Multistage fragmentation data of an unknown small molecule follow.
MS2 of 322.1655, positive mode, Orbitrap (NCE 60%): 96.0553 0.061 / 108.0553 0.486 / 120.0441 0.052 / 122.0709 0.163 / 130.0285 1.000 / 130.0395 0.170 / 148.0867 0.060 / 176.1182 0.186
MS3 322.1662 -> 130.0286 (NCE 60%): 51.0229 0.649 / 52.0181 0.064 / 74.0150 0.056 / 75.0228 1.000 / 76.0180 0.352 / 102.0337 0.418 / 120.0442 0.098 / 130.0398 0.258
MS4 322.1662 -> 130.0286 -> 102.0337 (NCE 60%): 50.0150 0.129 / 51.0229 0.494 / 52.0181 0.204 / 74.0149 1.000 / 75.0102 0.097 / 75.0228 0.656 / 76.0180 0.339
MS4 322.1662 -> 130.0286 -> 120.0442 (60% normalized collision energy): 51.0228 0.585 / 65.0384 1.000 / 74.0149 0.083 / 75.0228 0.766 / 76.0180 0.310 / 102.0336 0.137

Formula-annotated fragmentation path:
C18H20N5O+ -(C10H16N4)-> C8H4NO+ -(CO)-> C7H4N+
adduct	[M+H]+
formula	C18H19N5O
smiles	c1cc(C#N)ccc1C(=O)NCC1CCN(c2ncccn2)CC1
